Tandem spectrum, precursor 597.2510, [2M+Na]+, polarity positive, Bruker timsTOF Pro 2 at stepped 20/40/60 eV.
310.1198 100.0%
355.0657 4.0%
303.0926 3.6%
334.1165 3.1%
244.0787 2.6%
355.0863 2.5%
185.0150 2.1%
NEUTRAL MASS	287.1304
FORMULA	C12H21N3O3S
FRAGMENTS	310.1198 C12H21N3NaO3S+
RDBE	4
SMILES	C1CN2C(=O)NCC2CN1S(=O)(=O)CC1CC(C)C1
